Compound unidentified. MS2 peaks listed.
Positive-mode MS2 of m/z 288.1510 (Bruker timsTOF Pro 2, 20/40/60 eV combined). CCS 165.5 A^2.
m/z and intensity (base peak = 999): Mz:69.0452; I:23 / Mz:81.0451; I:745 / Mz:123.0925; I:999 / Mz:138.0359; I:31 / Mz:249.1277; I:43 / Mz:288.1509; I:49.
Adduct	[M+H]+
Formula	C16H18FN3O
Smiles	C(#C)COc1cc(F)ccc1NCc1nccn1C(C)C
